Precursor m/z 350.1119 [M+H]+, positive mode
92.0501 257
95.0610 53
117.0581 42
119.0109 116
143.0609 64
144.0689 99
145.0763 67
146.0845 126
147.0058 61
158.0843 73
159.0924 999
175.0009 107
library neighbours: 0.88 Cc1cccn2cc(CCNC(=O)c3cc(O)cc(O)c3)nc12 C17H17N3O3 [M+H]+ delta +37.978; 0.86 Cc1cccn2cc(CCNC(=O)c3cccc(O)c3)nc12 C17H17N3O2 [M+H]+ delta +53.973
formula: C17H14F3N3O2
fragments: 175.0009 C7H2F3O2+, 158.0843 C10H10N2+, 147.0058 C6H2F3O+, 145.0763 C9H9N2+, 143.0609 C9H7N2+, 119.0109 C5H2F3+
smiles: Cc1cccn2cc(CCNC(=O)c3cc(F)c(F)c(O)c3F)nc12
instrument: Bruker timsTOF Pro 2
collision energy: 60 eV
ccs: 176.8
